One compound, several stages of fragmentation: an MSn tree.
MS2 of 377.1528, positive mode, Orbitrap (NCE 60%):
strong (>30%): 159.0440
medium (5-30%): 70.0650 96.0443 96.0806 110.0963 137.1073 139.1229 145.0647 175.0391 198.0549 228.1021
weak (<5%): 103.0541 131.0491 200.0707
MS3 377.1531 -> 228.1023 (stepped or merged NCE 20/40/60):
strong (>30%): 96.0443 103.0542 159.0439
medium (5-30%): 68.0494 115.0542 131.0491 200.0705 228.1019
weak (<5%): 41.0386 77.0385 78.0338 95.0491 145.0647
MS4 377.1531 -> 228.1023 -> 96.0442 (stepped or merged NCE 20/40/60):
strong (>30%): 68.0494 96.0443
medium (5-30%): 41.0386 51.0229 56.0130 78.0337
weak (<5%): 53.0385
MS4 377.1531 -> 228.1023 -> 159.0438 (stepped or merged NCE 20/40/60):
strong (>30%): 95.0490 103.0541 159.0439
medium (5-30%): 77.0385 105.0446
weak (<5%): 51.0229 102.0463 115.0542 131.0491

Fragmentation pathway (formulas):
C19H25N2O4S+ -(C5H11NO2S)-> C14H14NO2+ -(C9H8O)-> C5H6NO+
C19H25N2O4S+ -(C5H11NO2S)-> C14H14NO2+ -(C4H7N)-> C10H7O2+
Ion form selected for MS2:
[M+H]+
Proposed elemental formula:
C19H24N2O4S
Propose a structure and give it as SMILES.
CS(=O)(=O)Cc1c(C(=O)N2CCC(N3CCCC3)C2)oc2ccccc12
Exam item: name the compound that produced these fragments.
1'-[3-(methanesulfonylmethyl)-1-benzofuran-2-carbonyl]-1,3'-bipyrrolidine
